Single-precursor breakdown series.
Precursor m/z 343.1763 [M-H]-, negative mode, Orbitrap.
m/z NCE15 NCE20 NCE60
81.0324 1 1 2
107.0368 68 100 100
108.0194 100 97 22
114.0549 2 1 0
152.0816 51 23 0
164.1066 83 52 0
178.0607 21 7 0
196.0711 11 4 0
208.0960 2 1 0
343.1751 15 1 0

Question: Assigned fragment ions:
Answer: 178.0607 C8H8N3O2-; 152.0816 C7H10N3O-; 108.0194 C4H2N3O-
Question: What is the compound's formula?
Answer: C18H24N4O3
Question: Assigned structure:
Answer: C1OCCC1n1cc(NC(=O)Nc2ccc(OCCCC)cc2)cn1
